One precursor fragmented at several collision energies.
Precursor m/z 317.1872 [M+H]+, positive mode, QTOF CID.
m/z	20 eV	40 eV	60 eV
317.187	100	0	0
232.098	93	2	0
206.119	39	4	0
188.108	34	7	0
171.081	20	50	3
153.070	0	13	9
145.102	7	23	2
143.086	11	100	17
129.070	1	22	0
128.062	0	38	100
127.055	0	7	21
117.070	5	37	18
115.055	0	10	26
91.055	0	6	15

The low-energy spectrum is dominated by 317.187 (C18H25N2O3+), the high-energy spectrum by 128.062 (C10H8+).
{"fragments": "232.098 C13H14NO3+; 206.119 C12H16NO2+; 188.108 C12H14NO+; 171.081 C12H11O+; 153.070 C12H9+; 145.102 C11H13+; 143.086 C11H11+; 129.070 C10H9+", "formula": "C18H24N2O3", "smiles": "CC1CC1CNC(=O)N1CCC(c2ccccc2C(=O)O)CC1"}
